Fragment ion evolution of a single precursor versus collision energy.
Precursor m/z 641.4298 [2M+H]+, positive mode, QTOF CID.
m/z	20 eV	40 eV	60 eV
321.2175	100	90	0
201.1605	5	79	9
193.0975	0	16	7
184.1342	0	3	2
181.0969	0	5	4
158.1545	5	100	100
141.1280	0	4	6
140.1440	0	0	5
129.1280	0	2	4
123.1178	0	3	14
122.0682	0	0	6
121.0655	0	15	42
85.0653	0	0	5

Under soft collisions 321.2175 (C18H29N2O3+) leads; under hard collisions 158.1545 (C9H20NO+) leads.
Q: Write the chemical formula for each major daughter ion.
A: 321.2175 C18H29N2O3+; 201.1605 C10H21N2O2+; 193.0975 C10H13N2O2+; 158.1545 C9H20NO+; 123.1178 C9H15+; 121.0655 C8H9O+
Q: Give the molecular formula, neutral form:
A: C18H28N2O3
Q: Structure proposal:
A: CC(NC(=O)NCC1CCOC1C(C)(C)C)c1cccc(O)c1
